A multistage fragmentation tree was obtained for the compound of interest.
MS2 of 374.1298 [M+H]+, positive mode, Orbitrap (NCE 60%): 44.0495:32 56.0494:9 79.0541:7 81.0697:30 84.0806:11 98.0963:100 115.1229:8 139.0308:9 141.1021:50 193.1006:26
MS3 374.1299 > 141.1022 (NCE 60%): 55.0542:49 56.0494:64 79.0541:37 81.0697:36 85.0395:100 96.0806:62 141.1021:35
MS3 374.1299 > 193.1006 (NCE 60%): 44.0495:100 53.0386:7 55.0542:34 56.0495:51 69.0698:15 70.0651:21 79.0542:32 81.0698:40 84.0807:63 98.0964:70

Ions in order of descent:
C16H25ClN3O3S+ -(C9H12ClNO2S)-> C7H13N2O+
C16H25ClN3O3S+ -(C9H8ClNO)-> C7H17N2O2S+
Question: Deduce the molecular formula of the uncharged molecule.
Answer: C16H24ClN3O3S
Question: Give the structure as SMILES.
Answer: CS(=O)(=O)NCC1CCCCN1C(=O)NCCc1ccc(Cl)cc1
